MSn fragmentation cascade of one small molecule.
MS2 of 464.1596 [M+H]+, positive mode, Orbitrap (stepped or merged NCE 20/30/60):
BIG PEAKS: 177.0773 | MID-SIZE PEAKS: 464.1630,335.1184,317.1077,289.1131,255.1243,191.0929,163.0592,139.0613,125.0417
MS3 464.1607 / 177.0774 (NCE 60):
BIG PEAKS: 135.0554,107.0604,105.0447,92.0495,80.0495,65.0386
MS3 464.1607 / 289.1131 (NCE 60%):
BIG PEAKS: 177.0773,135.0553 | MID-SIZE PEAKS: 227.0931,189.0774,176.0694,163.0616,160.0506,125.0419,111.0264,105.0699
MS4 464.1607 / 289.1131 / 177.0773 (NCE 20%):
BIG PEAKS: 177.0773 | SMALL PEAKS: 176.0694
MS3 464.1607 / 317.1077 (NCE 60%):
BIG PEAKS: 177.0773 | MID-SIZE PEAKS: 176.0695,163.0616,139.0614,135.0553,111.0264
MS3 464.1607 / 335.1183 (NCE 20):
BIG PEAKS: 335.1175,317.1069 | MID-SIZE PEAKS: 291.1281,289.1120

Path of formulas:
C20H26N5O6S+, minus C12H17NO5S gives C8H9N4O+
C20H26N5O6S+, minus C5H9NO4 gives C15H17N4O2S+
C20H26N5O6S+, minus C5H7NO3 gives C15H19N4O3S+
1. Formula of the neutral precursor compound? C20H25N5O6S
2. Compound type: Amino acids, peptides, and analogues
3. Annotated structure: c1c(C(=O)NC(CCC(=O)O)C(=O)O)sc(CCC2CNc3[nH]c(N)nc(=O)c3C2)c1C
4. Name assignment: Pelitrexol
